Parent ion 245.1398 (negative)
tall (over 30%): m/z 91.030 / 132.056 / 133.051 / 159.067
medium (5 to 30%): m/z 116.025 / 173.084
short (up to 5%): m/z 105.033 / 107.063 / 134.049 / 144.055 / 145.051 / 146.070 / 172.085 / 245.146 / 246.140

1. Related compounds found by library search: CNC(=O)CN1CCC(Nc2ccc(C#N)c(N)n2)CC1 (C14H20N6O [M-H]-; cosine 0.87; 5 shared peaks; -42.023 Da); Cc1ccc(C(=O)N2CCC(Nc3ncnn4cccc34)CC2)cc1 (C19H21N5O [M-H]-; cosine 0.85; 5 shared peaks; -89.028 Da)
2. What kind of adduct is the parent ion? [M-H]-
3. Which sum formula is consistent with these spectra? C13H18N4O
4. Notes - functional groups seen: nitrile, pyridine
5. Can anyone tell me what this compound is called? 2-amino-6-{[1-(oxolan-3-yl)propan-2-yl]amino}pyridine-3-carbonitrile
6. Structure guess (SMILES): c1(NC(C)CC2CCOC2)ccc(C#N)c(N)n1
7. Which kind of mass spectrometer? Bruker timsTOF Pro 2
8. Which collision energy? 40 eV
9. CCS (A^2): 161.0
